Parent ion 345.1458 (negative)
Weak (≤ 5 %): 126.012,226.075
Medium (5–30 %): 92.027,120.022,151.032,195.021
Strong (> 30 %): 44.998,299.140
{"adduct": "[M+HCOO]-", "neutral_mass": "300.1474", "formula": "C17H20N2O3", "smiles": "CCOCCOc1ccc(C(=O)NCc2cccnc2)cc1", "name": "4-(2-ethoxyethoxy)-N-(pyridin-3-ylmethyl)benzamide", "instrument": "Orbitrap ID-X, MSn scans merged into one pseudo-MS2", "collision_energy": "NCE 15/20/40/60 merged"}
